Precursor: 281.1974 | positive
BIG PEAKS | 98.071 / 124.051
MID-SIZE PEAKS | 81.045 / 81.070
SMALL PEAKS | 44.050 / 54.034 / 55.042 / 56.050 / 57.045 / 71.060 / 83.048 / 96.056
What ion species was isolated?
[M+H]+
What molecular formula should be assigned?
C14H24N4O2
Can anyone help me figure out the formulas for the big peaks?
124.051 C5H6N3O+; 98.071 C4H8N3+; 81.045 C4H5N2+
Enter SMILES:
Cn1nccc1NC(=O)NC(C)(CO)C1CCCCC1
Instrument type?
Orbitrap ID-X
Which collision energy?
NCE 60%
